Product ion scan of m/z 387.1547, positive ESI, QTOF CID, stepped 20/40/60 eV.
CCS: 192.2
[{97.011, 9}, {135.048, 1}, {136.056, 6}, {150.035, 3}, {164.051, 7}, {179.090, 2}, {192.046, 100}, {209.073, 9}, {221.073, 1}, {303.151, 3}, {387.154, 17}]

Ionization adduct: [M+H]+. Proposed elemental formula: C21H23FN2O2S. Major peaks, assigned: 209.073 C10H10FN2O2+; 192.046 C10H7FNO2+; 97.011 C5H5S+. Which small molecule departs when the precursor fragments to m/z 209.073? C11H14S. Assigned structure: O=C1CCc2cc(C(=O)NCC3(c4cccs4)CCCCC3)c(F)cc2N1.
